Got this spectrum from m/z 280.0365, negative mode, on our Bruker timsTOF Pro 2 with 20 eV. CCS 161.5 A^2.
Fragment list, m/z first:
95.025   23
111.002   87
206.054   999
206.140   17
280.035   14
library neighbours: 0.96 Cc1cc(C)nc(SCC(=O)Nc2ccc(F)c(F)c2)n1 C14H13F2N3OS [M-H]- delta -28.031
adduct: [M-H]-
neutral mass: 281.0434
candidate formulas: C12H9F2N3OS (+1.2 ppm), C9H7F4N3O3 (+5.1 ppm), C11H14ClF2NOS (-5.3 ppm), C7H15F3NO3PS (-8.8 ppm), C10H3N9O2 (+10.0 ppm); 39 CHNOPSFCl formulas within 10 ppm
formula: C12H9F2N3OS
fragments: 111.002 C4H3N2S-
groups: amide, thioether, benzene ring, pyrimidine, aryl fluoride
smiles: O=C(CSc1ncccn1)Nc1ccc(F)c(F)c1
